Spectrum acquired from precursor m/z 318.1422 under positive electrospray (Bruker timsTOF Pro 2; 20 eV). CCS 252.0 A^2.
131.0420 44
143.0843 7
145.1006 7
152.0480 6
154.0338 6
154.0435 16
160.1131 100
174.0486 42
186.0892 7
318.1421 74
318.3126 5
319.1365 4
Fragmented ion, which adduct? [M+H]+
Assigned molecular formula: C17H17F2N3O
Give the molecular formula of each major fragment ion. 174.0486 C6H6F2N3O+; 154.0435 C6H5FN3O+; 145.1006 C11H13+; 143.0843 C11H11+; 131.0420 C5H5F2N2+
Fragment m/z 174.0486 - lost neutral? C11H12
Putative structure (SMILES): Cc1ccc2c(c1)C(NC(=O)c1cc(C(F)F)ncn1)CCC2
